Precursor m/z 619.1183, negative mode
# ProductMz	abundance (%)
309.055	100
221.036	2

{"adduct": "[2M-H]-", "neutral_mass": "310.0623", "formula": "C13H14N2O5S", "precursor_ion": "C26H27N4O10S2-", "smiles": "O=S(=O)(NCC(O)C(=O)O)c1ccc(C)c2ncccc12", "name": "(2S)-2-hydroxy-3-(8-methylquinoline-5-sulfonamido)propanoic acid", "instrument": "Bruker timsTOF Pro 2", "collision_energy": "20 eV", "ccs": "236.0"}
